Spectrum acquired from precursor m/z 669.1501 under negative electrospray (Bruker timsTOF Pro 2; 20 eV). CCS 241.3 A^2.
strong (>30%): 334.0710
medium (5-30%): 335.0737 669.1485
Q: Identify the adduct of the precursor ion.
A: [2M-H]-
Q: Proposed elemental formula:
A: C14H14ClN5O3
Q: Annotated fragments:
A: 334.0710 C14H13ClN5O3-
Q: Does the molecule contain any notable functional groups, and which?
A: carboxylic acid, amide, benzene ring, piperidine, aryl chloride
Q: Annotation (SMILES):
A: O=C(O)C1CCCN(C(=O)c2ccc(-n3cnnn3)cc2Cl)C1
